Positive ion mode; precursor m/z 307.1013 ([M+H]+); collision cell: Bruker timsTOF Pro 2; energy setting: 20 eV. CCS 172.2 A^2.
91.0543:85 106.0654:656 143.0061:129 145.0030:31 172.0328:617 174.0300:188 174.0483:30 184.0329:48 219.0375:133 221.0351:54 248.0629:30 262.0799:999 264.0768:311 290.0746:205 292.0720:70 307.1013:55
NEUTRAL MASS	306.0935
CANDIDATE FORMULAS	C16H16ClFN2O (+1.6 ppm), C15H16FN2O2P (+2.2 ppm), C9H18N6O2S2 (+2.5 ppm), C14H12F2N4O2 (+3.9 ppm), C11H18F4O3S (+9.0 ppm); 53 CHNOPSFCl formulas within 10 ppm
FORMULA	C16H16ClFN2O
DIAGNOSTIC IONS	91.0543 = benzyl/tropylium
GROUPS	amide; primary amine; benzene ring; aryl fluoride; aryl chloride
SMILES	CN(Cc1ccc(Cl)c(F)c1)C(=O)C(N)c1ccccc1
